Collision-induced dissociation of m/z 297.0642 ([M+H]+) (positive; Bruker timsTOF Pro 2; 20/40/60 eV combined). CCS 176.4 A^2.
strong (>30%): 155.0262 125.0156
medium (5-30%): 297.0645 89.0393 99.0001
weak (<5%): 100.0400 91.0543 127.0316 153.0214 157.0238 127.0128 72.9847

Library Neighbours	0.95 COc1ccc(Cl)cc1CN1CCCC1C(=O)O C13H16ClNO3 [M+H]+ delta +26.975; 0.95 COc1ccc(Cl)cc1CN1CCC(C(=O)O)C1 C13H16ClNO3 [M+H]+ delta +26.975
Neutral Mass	296.0564
Candidate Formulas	C13H13ClN2O4 (+1.8 ppm), C19H8N2O2 (-5.6 ppm), C7H13F4N2O4P (+6.8 ppm), C8H13FN4O5S (-7.2 ppm), C14H16O3S2 (+9.6 ppm); 59 CHNOPSFCl formulas within 10 ppm
Formula	C13H13ClN2O4
Diagnostic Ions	125.0156 = chlorobenzyl; 91.0543 = benzyl/tropylium
Smiles	COc1cc(Cl)ccc1CNC(=O)c1cc(=O)n(C)o1
